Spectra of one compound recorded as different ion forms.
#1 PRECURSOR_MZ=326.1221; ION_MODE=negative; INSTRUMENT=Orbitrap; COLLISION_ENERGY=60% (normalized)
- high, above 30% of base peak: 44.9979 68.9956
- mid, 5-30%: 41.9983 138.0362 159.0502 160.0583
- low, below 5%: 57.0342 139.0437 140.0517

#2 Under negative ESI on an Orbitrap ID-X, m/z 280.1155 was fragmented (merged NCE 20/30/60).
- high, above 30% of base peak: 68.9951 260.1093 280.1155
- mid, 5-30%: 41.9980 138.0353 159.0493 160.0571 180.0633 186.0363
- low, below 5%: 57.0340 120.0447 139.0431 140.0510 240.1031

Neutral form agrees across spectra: 281.1239 from 326.1221 as [M+HCOO]-; 281.1228 from 280.1155 as [M-H]-.
formula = C12H18F3NO3
fragments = from the [M+HCOO]- precursor, 160.0583 C7H8F2NO-, 138.0362 C7H5FNO-, 68.9956 CF3-, 44.9979 CHO2-, 41.9983 CNO-
smiles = CC(C)(C)OC(=O)N1CCC(C(=O)C(F)(F)F)CC1
